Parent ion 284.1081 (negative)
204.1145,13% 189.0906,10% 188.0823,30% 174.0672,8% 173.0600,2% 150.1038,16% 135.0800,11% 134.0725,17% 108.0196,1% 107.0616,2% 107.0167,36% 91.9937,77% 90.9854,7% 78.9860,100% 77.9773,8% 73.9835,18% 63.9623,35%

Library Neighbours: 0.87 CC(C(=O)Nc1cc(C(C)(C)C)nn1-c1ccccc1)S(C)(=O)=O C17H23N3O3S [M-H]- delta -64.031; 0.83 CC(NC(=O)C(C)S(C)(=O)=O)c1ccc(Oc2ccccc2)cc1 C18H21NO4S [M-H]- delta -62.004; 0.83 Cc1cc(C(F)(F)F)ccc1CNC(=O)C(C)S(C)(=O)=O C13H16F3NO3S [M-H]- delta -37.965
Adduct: [M-H]-
Candidate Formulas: C12H16F5NO (+0.6 ppm), C12H19N3O3S (+2.3 ppm), C15H15F4N (+4.6 ppm); 28 CHNOPSFCl formulas within 10 ppm
Formula: C12H19N3O3S
Precursor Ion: C12H18N3O3S-
Fragments: 188.0823 C10H10N3O-; 134.0725 C7H8N3-; 107.0167 C3H7O2S-; 78.9860 CH3O2S-; 63.9623 O2S-
Smiles: n1cc(NC(=O)C(C)S(C)(=O)=O)cnc1C(C)(C)C
Name: N-(2-tert-butylpyrimidin-5-yl)-2-methanesulfonylpropanamide
Instrument: Bruker timsTOF Pro 2
Collision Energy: 60 eV
Ccs: 171.9
